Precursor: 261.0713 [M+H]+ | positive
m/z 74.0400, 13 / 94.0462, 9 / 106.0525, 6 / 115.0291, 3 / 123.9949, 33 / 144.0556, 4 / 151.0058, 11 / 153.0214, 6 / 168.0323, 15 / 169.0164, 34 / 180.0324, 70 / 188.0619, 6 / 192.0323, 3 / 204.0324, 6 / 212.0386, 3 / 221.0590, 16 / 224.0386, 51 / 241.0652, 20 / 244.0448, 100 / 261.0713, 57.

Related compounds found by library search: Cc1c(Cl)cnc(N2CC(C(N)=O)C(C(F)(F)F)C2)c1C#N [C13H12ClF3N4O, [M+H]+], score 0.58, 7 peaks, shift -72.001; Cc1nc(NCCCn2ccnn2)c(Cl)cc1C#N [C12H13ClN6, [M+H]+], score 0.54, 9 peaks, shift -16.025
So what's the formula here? C10H11ClF2N4
Peak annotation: 244.0448 C10H9ClF2N3+, 241.0652 C10H11ClFN4+, 224.0386 C10H8ClFN3+, 221.0590 C10H10ClN4+, 180.0324 C8H7ClN3+, 168.0323 C7H7ClN3+, 123.9949 C6H3ClN+, 74.0400 C3H5FN+
2D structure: Cc1nc(NCC(F)(F)CN)c(Cl)cc1C#N
Instrument: Orbitrap ID-X
Which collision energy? NCE 20/30/60 merged
